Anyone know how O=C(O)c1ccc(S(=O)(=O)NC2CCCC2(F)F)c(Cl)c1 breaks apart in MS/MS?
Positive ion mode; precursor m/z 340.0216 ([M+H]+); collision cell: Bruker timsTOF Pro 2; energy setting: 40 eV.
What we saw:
strong (>30%): 99.0003 154.9900 [C7H4ClO2+]
medium (5-30%): 126.9951
weak (<5%): 72.9854 82.0652 [C5H8N+] 85.0459 [C5H6F+] 102.0724 [C5H9FN+] 120.0620 [C5H8F2N+] 136.9801 182.9961 218.9533 [C7H4ClO4S+]
CCS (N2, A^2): 167.0
